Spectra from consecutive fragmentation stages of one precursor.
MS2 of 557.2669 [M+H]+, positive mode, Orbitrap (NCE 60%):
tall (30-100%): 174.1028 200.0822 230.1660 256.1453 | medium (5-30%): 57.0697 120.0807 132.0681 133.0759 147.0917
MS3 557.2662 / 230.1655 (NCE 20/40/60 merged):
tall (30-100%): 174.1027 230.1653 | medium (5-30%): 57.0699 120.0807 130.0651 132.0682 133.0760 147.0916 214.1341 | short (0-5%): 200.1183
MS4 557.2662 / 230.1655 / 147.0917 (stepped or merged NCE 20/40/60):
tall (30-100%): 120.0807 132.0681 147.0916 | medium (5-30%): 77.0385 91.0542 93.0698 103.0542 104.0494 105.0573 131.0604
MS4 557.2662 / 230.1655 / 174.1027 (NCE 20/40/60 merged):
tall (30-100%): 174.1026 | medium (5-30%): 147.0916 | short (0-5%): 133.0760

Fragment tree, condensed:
C31H34FN6O3+, minus C17H14FN3O3 gives C14H20N3+, minus C5H9N gives C9H11N2+
C31H34FN6O3+, minus C17H14FN3O3 gives C14H20N3+, minus C4H8 gives C10H12N3+
formula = C31H33FN6O3
class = Organoheterocyclic compounds > Azoles > Pyrazoles
smiles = Cc1ccc(-n2nc(C(C)(C)C)cc2NC(=O)NCc2cc(F)ccc2Oc2ccc3c(cnn3CCO)c2)cc1
name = Pexmetinib
